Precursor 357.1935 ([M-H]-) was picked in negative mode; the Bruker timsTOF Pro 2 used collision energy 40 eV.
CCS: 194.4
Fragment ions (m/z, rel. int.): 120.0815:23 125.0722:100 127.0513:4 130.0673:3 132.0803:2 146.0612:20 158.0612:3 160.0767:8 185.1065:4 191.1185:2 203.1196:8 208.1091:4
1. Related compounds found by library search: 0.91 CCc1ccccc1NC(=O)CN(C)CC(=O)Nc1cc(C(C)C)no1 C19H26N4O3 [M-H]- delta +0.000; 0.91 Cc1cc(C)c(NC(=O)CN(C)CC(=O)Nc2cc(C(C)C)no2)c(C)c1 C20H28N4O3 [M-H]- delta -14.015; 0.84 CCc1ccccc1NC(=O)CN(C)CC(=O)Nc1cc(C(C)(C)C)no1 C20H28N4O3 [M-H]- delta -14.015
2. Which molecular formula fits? C19H26N4O3
3. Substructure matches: amide; tertiary amine; benzene ring
4. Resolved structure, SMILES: Cc1cccc(NC(=O)CN(C)CC(=O)Nc2cc(C(C)C)no2)c1C
